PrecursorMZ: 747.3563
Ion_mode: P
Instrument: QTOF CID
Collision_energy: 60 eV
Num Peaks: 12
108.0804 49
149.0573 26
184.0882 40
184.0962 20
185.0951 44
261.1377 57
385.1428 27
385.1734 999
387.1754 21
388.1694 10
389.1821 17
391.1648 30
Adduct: [2M+Na]+
Neutral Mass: 362.1842
Formula: C19H26N2O5
Fragments: 385.1734 C19H26N2NaO5+, 108.0804 C7H10N+
Rdbe: 8
Smiles: CCOc1ccc(C(=O)N2CCC(NC(=O)C3COCCO3)CC2)cc1
